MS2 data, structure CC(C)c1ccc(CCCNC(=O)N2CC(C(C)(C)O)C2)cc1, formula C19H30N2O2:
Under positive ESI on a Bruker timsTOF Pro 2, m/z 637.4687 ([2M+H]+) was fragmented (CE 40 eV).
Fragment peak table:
319.239	100
98.097	15
116.107	10
301.228	10
233.165	9
Ion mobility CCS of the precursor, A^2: 266.6
